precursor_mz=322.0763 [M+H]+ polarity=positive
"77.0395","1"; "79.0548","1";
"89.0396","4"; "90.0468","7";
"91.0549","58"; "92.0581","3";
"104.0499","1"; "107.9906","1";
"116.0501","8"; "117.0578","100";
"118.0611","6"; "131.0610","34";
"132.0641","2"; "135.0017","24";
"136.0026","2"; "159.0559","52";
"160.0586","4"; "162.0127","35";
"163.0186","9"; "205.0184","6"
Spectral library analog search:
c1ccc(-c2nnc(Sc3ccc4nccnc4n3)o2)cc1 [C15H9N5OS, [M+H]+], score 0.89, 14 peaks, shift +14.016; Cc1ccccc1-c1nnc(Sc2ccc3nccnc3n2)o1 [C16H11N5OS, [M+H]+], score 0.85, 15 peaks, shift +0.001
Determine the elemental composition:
C16H11N5OS
Which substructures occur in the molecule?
benzene ring; pyridine
Output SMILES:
Cc1ccc(-c2nnc(Sc3ccc4nccnc4n3)o2)cc1
MS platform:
Bruker timsTOF Pro 2
Collision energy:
40 eV
Collision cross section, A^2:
170.8
